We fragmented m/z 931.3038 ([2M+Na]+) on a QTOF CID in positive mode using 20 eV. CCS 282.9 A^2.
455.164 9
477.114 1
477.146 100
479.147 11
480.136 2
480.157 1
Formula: C24H26N2O5S
Fragments: 477.146 C24H26N2NaO5S+
Rdbe: 13
